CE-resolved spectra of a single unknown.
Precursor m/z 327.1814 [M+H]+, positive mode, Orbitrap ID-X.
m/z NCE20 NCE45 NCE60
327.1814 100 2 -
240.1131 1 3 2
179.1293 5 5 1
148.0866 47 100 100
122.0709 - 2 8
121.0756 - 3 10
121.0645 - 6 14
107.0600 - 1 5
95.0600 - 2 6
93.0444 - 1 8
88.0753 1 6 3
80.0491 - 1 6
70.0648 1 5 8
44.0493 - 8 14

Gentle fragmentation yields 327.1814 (C18H23N4O2+) as the main ion, while stronger fragmentation makes 148.0866 (C8H10N3+) the main ion.
{"fragments": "148.0866 C8H10N3+, 121.0756 C7H9N2+, 121.0645 C8H9O+, 44.0493 C2H6N+", "formula": "C18H22N4O2", "smiles": "COc1cccc(CC(=O)N(C)C2CN(c3ccc(C)nn3)C2)c1"}
